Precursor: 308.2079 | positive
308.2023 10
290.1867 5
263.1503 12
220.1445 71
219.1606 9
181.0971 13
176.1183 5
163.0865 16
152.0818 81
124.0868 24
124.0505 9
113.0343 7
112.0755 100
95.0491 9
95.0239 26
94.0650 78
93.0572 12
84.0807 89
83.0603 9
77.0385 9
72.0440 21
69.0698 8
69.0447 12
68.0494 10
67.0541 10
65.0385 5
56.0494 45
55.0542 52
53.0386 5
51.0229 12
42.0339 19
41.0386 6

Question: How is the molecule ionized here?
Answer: [M+H]+
Question: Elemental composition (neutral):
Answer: C15H25N5O2
Question: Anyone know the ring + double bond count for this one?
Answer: 6
Question: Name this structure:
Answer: N4-(3-ethyl-1-methyl-1H-pyrazol-4-yl)-N1,N1-dimethylpiperidine-1,4-dicarboxamide
Question: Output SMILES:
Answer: C1CN(C(=O)N(C)C)CCC1C(=O)Nc1cn(C)nc1CC
Question: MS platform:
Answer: Orbitrap ID-X, MSn scans merged into one pseudo-MS2
Question: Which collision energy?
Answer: stepped or merged NCE 20/30/40/60
